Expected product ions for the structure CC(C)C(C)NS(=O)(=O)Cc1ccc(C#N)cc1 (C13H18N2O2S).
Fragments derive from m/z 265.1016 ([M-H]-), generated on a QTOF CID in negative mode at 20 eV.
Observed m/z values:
DOMINANT	116.051, 265.102
INTERMEDIATE	102.034, 105.996, 149.052
MINOR	64.970, 132.047
Collision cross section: 161.1
